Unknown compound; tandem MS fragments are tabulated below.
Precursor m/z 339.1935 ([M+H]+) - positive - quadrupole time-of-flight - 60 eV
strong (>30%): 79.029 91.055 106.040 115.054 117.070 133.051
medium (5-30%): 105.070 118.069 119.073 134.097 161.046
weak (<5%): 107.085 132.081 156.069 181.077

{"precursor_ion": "C18H23N6O+", "formula": "C18H22N6O", "groups": "amide, tertiary amine, benzene ring, pyrimidine", "smiles": "Cc1ccc(C(CNC(=O)Cc2nc3ncccn3n2)N(C)C)cc1"}
